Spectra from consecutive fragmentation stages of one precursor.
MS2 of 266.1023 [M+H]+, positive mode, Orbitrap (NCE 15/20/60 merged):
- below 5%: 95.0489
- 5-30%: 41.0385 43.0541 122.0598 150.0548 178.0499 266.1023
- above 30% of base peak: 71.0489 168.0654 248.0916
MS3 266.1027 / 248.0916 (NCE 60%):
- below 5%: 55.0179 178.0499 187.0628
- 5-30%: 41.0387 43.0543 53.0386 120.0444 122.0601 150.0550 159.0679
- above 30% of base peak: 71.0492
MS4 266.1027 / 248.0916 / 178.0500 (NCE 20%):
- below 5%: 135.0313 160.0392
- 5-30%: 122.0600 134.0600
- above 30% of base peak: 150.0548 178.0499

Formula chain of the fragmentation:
C13H16NO5+, minus H2O gives C13H14NO4+, minus C4H6O gives C9H8NO3+
Q: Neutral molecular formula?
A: C13H15NO5
Q: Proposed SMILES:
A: COc1ccc(NC(=O)C2CCCO2)c(C(=O)O)c1
Q: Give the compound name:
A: 5-methoxy-2-[(2S)-oxolane-2-amido]benzoic acid
